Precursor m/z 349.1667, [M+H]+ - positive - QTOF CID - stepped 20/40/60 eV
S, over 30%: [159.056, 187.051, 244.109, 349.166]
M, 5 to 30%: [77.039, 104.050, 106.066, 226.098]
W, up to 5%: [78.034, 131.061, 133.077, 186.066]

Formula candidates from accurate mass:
C13H25F4N2O2P (+1.3 ppm), C20H20N4O2 (+2.3 ppm), C19H24O6 (+6.1 ppm); 61 CHNOPSFCl formulas within 10 ppm
Write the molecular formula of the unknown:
C20H20N4O2
Assign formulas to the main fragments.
244.109 C13H14N3O2+; 187.051 C10H7N2O2+; 159.056 C9H7N2O+
Contained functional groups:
amide; benzene ring; pyridine
Which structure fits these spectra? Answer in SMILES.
CC(c1ccccn1)N(C(=O)c1nn(C)c2ccccc2c1=O)C1CC1
